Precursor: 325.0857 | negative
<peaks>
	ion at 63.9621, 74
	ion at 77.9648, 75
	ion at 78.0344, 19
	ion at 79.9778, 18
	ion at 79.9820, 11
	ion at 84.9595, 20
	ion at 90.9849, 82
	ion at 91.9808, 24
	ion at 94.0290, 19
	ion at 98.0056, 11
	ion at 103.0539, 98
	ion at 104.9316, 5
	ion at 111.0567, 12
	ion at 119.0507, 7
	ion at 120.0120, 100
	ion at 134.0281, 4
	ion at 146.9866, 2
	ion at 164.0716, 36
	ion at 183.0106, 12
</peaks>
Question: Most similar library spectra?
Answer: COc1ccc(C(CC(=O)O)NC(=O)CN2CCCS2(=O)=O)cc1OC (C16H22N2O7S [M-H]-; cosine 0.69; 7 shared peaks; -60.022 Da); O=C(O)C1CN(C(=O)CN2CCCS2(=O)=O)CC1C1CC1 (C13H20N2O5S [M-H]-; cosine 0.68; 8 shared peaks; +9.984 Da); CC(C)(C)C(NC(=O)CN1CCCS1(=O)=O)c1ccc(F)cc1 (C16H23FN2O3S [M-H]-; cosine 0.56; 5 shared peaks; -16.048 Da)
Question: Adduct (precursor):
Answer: [M-H]-
Question: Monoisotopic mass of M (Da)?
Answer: 326.0936
Question: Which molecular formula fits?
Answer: C14H18N2O5S
Question: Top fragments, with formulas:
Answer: 120.0120 C3H6NO2S-, 103.0539 C8H7-, 90.9849 C2H3O2S-, 77.9648 NO2S-, 63.9621 O2S-
Question: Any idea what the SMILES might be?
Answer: O=C(O)CC(NC(=O)CN1CCCS1(=O)=O)c1ccccc1
Question: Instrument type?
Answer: Bruker timsTOF Pro 2
Question: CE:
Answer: 60 eV
Question: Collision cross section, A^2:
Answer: 184.4
